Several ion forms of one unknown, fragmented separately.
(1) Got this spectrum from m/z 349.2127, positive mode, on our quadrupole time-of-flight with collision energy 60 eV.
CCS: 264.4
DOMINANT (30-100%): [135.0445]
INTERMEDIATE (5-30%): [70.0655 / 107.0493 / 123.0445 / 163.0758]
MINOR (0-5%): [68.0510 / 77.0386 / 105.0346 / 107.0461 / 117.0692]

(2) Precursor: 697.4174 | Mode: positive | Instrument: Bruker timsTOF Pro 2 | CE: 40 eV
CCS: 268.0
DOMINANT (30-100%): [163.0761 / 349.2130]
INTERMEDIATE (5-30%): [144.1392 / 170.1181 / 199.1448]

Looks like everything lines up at 348.2054 from 349.2127 as [M+H]+; 348.2051 from 697.4174 as [2M+H]+ neutral.
Question: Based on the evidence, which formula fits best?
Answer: C19H28N2O4
Question: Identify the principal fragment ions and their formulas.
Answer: from the [M+H]+ precursor, 163.0758 C10H11O2+; 135.0445 C8H7O2+; 123.0445 C7H7O2+; 107.0493 C7H7O+; 70.0655 C4H8N+
Question: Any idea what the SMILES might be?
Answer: O1CCCOc2ccc(CNC(=O)N3CCC(OCC(C)C)C3)cc21
Question: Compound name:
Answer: N-[(3,4-dihydro-2H-1,5-benzodioxepin-7-yl)methyl]-3-(2-methylpropoxy)pyrrolidine-1-carboxamide
